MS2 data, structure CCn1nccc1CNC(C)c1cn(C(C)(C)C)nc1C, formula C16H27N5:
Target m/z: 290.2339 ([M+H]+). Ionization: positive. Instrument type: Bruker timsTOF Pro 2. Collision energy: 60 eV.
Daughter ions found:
(68.0498, 4%)
(69.0454, 52%) C3H5N2+
(81.0454, 18%) C4H5N2+
(82.0656, 5%)
(83.0614, 15%) C4H7N2+
(97.0772, 26%) C5H9N2+
(109.0771, 100%) C6H9N2+
CCS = 165.7
